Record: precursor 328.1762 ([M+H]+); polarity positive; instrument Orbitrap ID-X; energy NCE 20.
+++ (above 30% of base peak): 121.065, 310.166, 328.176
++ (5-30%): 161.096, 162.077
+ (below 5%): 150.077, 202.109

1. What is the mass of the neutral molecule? 327.1695
2. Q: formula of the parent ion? C17H22N5O2+
3. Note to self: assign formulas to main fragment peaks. 310.166 C17H20N5O+, 162.077 C7H8N5+, 121.065 C8H9O+
4. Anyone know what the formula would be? C17H21N5O2
5. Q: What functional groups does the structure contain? alcohol, methoxy, benzene ring, imidazole, pyrimidine
6. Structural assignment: COc1ccc(CC(C)(O)CNc2ncnc3c2ncn3C)cc1
